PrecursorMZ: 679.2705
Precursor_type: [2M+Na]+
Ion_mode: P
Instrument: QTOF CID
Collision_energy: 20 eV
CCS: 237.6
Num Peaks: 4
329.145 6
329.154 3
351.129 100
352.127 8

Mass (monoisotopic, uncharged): 328.1399
Which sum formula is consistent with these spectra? C16H19F3N2O2
